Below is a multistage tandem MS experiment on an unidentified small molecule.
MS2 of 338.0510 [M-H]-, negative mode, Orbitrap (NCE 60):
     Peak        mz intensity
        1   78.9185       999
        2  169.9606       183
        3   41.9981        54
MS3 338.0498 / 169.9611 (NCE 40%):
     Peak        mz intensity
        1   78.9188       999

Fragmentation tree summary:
C14H17BrN3O2-, minus C8H12N2O2 gives C6H5BrN-
Molecular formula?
C14H18BrN3O2
Structure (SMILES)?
NC(=O)C1CCN(CC(=O)Nc2ccc(Br)cc2)CC1
